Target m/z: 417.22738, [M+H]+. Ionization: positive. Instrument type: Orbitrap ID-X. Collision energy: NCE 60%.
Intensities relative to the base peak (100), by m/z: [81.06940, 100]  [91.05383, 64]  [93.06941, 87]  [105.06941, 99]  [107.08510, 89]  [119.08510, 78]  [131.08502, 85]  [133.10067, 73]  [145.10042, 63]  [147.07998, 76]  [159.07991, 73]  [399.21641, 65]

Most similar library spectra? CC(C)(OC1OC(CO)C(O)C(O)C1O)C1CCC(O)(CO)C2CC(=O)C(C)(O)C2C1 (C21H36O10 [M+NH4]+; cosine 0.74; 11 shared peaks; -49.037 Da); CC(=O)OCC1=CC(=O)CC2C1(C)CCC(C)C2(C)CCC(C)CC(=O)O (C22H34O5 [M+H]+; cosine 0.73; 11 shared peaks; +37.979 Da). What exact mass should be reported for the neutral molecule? 416.2199. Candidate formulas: C24H32O6 (+0.5 ppm), C18H33N4O5P (+3.0 ppm), C23H27F3N4 (+3.2 ppm), C18H28N10S (-4.3 ppm); 49 CHNOPSFCl formulas within 5 ppm. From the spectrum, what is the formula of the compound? C24H32O6. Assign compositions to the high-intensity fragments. 107.08510 C8H11+; 105.06941 C8H9+; 81.06940 C6H9+. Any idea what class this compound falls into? Lipids and lipid-like molecules / Steroids and steroid derivatives. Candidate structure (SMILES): OC12CCC(c3ccc(=O)oc3)C1(C)C(O)C(=O)C1C2CCC2CC(O)CCC21C. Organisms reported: Bufo gargarizans, Bufo bufo.
